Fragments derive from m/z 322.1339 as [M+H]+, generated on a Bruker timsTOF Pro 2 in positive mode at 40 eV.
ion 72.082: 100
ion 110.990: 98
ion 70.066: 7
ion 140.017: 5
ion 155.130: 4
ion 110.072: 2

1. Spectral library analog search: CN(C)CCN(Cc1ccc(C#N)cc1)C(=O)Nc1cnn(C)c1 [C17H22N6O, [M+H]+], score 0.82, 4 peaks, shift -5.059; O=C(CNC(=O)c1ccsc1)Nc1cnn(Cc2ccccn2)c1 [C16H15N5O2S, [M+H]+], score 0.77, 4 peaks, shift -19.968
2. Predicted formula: C14H19N5O2S
3. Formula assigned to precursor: C14H20N5O2S+
4. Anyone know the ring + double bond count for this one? 8
5. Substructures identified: amide, tertiary amine, thiophene, pyrazole
6. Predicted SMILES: CN(C)CCn1ccc(NC(=O)CNC(=O)c2cccs2)n1
7. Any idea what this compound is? N-{1-[2-(dimethylamino)ethyl]-1H-pyrazol-3-yl}-2-[(thiophen-2-yl)formamido]acetamide
